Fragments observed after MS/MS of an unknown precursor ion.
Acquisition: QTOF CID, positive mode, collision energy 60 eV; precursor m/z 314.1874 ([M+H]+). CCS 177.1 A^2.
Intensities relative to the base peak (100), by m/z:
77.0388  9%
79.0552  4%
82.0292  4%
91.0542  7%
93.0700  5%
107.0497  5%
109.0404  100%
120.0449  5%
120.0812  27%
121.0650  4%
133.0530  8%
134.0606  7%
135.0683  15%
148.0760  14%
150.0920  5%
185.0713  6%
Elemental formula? C18H23N3O2
Structural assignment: CCCCn1cc(C(=O)N2CCOc3cc(C)ccc32)c(C)n1
